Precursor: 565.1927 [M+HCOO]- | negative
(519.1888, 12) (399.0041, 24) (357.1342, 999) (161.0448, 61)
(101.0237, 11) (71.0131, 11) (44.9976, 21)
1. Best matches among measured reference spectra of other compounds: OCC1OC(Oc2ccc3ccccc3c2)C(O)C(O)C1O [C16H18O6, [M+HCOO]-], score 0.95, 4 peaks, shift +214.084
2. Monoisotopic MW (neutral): 520.1945
3. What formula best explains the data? C26H32O11
4. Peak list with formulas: 357.1342 C20H21O6-, 161.0448 C6H9O5-
5. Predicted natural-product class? Shikimates and Phenylpropanoids > Lignans
6. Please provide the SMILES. COc1cc(C2OCC3C(c4ccc(OC5OC(CO)C(O)C(O)C5O)c(OC)c4)OCC23)ccc1O
7. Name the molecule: Epipinoresinol-4'-O-|A-D-glucoside
8. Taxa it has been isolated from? Cistanche tubulosa, Cistanche phelypaea, Balanophora japonica, Valeriana officinalis and 12 more
9. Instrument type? Orbitrap ID-X
10. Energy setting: 20% (normalized)
